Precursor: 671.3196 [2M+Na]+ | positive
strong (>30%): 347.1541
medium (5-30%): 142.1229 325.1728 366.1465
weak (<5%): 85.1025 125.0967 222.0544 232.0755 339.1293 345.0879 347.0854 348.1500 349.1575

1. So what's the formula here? C17H22F2N2O2
2. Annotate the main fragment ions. 347.1541 C17H22F2N2NaO2+, 142.1229 C8H16NO+
3. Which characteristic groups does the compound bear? urea, benzene ring, aryl fluoride
4. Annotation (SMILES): CC1(C)C(NC(=O)NCCc2cccc(F)c2F)C2CCOC21
5. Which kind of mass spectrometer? Bruker timsTOF Pro 2
6. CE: 40 eV
7. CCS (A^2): 253.6
